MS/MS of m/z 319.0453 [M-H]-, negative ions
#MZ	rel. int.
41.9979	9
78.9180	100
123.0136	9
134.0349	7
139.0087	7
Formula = C15H17BrN2O
Fragments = 41.9979 CNO-
Smiles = CC(=NNC(=O)C1CC12CCC2)c1ccc(Br)cc1
Instrument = Orbitrap ID-X
Collision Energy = NCE 60%
